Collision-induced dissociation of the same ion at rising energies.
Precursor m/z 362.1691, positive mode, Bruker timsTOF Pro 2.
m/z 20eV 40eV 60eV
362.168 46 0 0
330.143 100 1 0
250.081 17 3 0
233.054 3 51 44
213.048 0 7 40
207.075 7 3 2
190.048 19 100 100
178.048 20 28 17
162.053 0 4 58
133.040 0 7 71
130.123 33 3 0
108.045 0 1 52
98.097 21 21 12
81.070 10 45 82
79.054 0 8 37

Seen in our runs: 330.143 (C15H19F3N3O2+) tops the low-energy scan, 190.048 (C8H7F3NO+) tops the high-energy scan.
Question: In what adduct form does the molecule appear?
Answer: [M+H]+
Question: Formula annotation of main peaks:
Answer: 330.143 C15H19F3N3O2+, 250.081 C9H11F3N3O2+, 233.054 C9H8F3N2O2+, 190.048 C8H7F3NO+, 178.048 C7H7F3NO+, 162.053 C7H7F3N+, 133.040 C7H5N2O+, 130.123 C7H16NO+
Question: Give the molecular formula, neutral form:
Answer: C16H22F3N3O3
Question: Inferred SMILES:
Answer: COC1CCC(NC(=O)NCc2ccc(OCC(F)(F)F)nc2)CC1
